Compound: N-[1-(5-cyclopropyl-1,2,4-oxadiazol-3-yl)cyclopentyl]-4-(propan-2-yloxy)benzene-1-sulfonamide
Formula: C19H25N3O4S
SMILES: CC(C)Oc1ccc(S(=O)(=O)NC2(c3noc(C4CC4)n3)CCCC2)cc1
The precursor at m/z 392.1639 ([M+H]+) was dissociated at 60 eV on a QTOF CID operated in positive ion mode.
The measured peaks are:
67.055 3
69.034 3
82.065 3
92.050 5
93.034 100
94.066 4
109.029 35
109.077 33
111.044 4
121.040 11
156.996 27
177.103 35
CCS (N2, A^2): 196.8
